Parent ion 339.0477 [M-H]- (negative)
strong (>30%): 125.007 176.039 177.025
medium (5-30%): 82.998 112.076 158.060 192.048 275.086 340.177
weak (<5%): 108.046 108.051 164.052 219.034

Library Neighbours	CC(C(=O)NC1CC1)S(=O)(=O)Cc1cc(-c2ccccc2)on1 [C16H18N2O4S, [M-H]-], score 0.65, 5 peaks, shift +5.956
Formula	C14H16N2O4S2
Precursor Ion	C14H15N2O4S2-
Fragments	176.039 C6H10NO3S-, 112.076 C6H10NO-, 82.998 C4H3S-
Smiles	CC(C(=O)NC1CC1)S(=O)(=O)Cc1cc(-c2cccs2)on1
Instrument	Bruker timsTOF Pro 2
Collision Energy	20 eV
Ccs	174.1
